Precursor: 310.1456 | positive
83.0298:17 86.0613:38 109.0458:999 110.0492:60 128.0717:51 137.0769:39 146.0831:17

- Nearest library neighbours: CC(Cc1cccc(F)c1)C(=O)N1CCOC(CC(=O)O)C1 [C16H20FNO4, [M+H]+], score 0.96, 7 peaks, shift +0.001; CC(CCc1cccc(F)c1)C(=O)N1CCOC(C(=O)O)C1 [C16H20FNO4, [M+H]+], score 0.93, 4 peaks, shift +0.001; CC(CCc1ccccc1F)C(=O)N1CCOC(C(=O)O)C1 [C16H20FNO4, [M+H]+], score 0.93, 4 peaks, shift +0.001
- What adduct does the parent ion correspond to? [M+H]+
- Which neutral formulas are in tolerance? C16H20FNO4 (+2.2 ppm), C11H21ClFN5O2 (+5.0 ppm), C14H17F2N5O (-5.8 ppm), C16H21ClFN3 (-8.0 ppm), C11H18F3N5O2 (-9.5 ppm); 29 CHNOPSFCl formulas within 10 ppm
- Molecular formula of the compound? C16H20FNO4
- What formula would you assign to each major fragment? 137.0769 C9H10F+; 128.0717 C6H10NO2+; 109.0458 C7H6F+; 86.0613 C4H8NO+
- Class-specific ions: 109.0458 = fluorobenzyl
- Putative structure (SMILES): C1C(CC(=O)O)OCCN1C(=O)C(C)Cc1ccccc1F
- Instrument: Bruker timsTOF Pro 2
- Which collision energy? 40 eV
- Collision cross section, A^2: 165.3
